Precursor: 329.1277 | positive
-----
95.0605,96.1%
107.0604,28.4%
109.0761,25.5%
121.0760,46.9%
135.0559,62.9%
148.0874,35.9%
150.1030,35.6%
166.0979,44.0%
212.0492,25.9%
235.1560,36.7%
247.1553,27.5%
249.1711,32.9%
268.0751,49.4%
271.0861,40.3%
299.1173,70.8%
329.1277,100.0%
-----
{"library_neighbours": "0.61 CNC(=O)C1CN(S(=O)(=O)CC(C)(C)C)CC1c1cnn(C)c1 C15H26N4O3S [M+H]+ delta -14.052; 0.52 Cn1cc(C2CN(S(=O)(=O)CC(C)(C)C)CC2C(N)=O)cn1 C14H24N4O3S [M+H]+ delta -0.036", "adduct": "[M+H]+", "neutral_mass": "328.1205", "formula": "C13H20N4O4S", "precursor_ion": "C13H21N4O4S+", "name": "(3R,4S)-N-methyl-4-(1-methyl-1H-pyrazol-4-yl)-1-(oxetane-3-sulfonyl)pyrrolidine-3-carboxamide", "smiles": "CNC(=O)C1CN(S(=O)(=O)C2COC2)CC1c1cnn(C)c1", "instrument": "Bruker timsTOF Pro 2", "collision_energy": "20/40/60 eV combined", "ccs": "178.9"}
